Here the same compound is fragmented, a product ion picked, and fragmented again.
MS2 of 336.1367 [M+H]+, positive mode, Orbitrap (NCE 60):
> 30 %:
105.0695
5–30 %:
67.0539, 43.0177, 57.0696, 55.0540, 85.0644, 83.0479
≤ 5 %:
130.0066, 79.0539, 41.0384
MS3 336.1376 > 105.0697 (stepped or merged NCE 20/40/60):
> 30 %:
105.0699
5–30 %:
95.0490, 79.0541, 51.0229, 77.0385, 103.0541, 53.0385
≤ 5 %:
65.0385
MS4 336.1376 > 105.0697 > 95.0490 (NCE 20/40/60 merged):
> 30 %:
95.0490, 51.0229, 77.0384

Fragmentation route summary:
C16H22N3O3S+ -(C8H13N3O3S)-> C8H9+
Question: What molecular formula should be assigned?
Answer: C16H21N3O3S
Question: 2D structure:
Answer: Cc1cccc(CS(=O)(=O)Nc2cnn(C3CCOCC3)c2)c1
